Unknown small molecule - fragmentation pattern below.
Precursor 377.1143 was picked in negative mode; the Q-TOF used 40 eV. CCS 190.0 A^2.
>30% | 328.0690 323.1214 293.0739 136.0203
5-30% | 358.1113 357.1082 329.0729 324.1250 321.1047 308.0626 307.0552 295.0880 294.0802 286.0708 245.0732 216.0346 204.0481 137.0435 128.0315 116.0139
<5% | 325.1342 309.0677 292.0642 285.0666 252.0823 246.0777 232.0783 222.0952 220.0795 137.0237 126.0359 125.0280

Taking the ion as [M-H]-, the neutral mass is 377.1143 + 1.0073 = 378.1216 Da.
10 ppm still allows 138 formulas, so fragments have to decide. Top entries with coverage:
C10H22F3N6O2PS +0.3 ppm, 89%
C19H20F2N2O2S +0.6 ppm, 87%
C12H28FN2O4PS2 +1.0 ppm, 84%
C9H18F4N8O2S +1.6 ppm, 86%
The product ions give C19H20F2N2O2S and C10H22F3N6O2PS the same support; formula: C19H20F2N2O2S (+0.6 ppm, RDBE 10).
Annotated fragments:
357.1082 C19H18FN2O2S-, loss of hydrogen fluoride (FH)
328.0690 C17H13FN2O2S-, loss of C2H6F
323.1214 C19H19N2OS-, loss of F2O
308.0626 C17H12N2O2S-, loss of C2H7F2
307.0552 C17H11N2O2S-, loss of C2H8F2
136.0203 C7H3FNO-, loss of C12H16FNOS
128.0315 C6H4F2N-, loss of C13H15NO2S
The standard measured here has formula C19H20F2N2O2S and structure c12c(C(=O)N(CC)CC(=O)Nc3c(F)cccc3F)csc1CCCC2.
